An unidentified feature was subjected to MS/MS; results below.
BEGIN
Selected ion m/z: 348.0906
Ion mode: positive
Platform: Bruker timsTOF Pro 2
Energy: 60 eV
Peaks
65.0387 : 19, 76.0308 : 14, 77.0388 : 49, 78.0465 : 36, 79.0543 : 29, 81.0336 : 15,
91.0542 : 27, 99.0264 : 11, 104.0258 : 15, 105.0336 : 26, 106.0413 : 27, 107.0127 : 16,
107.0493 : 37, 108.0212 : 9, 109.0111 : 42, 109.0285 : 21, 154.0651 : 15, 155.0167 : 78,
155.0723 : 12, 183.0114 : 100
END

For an [M+H]+ ion, the uncharged species has mass 348.0906 - 1.0073 = 347.0833 Da.
Taking C17H17NO5S from the 86 candidates at 10 ppm (+1.7 ppm error, RDBE 10).
Explaining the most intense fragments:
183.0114 C8H7O3S+, loss of C9H11NO2
155.0167 C7H7O2S+, loss of C10H11NO3
109.0111 C6H5S+, loss of C11H13NO5
107.0493 C7H7O+, loss of C10H11NO4S
79.0543 C6H7+, loss of C11H11NO5S
78.0465 C6H6+, loss of C11H12NO5S
77.0388 C6H5+, loss of C11H13NO5S; phenyl
Here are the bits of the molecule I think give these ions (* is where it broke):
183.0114 *C(=O)c1cccc(S(C)(=O)=O)c1
155.0167 *c1cccc(S(C)(=O)=O)c1
107.0493 *C(=O)c1cccc(*)c1
79.0543 *c1cccc(*)c1
Verdict: CS(=O)(=O)c1cccc(C(=O)Nc2ccc3c(c2)OCCCO3)c1 (formula C17H17NO5S).
